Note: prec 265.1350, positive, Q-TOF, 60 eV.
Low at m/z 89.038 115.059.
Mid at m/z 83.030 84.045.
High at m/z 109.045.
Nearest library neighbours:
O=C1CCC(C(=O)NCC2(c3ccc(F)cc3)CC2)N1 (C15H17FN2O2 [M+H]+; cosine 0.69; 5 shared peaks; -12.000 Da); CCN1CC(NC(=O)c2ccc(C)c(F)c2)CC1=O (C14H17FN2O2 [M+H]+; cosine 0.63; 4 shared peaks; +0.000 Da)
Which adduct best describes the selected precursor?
[M+H]+
MolecularFormula:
C14H17FN2O2
Assigned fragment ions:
109.045 C7H6F+; 84.045 C4H6NO+
Structure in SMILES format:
O=C1CCC(C(=O)NCCCc2cccc(F)c2)N1
What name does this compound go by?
N-[3-(3-fluorophenyl)propyl]-5-oxopyrrolidine-2-carboxamide
